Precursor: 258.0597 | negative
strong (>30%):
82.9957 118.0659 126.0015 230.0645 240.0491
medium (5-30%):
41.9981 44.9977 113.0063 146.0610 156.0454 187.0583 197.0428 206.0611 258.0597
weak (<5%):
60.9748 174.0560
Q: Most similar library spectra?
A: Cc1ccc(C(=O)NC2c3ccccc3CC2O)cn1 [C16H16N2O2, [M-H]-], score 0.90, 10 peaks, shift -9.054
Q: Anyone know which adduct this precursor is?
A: [M-H]-
Q: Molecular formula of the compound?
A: C14H13NO2S
Q: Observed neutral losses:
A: H2O (water) to 240.0491; CO (carbon monoxide) to 230.0645
Q: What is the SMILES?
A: O=C(NC1c2ccccc2CC1O)c1ccsc1
Q: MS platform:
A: Orbitrap ID-X
Q: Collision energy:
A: NCE 30%
